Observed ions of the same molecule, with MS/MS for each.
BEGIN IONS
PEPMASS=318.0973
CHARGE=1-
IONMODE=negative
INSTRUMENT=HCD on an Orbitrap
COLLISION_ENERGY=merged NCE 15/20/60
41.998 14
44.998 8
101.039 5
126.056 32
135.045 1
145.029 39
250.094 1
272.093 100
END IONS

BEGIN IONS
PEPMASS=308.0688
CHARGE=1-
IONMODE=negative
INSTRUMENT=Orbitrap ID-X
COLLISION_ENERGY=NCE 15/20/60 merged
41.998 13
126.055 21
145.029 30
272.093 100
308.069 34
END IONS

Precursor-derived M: 273.0991 from 318.0973 as [M+HCOO]-, 273.0994 from 308.0688 as [M+Cl]-.
Question: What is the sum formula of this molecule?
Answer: C15H15NO4
Question: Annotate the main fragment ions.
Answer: from the [M+Cl]- precursor, 272.093 C15H14NO4-, 145.029 C9H5O2-, 126.055 C6H8NO2-, 41.998 CNO-
Question: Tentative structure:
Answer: O=C(NCC1(O)CCC1)c1cc(=O)c2ccccc2o1
Question: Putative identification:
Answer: N-[(1-hydroxycyclobutyl)methyl]-4-oxo-4H-chromene-2-carboxamide
